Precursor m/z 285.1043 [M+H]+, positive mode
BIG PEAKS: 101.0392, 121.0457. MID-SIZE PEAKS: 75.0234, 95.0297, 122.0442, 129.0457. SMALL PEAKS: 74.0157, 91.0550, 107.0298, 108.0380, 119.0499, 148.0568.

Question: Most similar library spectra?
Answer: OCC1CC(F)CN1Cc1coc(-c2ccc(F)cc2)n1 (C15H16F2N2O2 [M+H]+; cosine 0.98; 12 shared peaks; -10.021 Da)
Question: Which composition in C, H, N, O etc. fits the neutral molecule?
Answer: C16H13FN2O2
Question: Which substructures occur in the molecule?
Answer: benzene ring, pyridine, aryl fluoride
Question: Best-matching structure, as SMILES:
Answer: Cc1cccn(Cc2coc(-c3ccc(F)cc3)n2)c1=O
Question: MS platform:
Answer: Bruker timsTOF Pro 2
Question: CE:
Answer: 60 eV
Question: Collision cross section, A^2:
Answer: 161.9
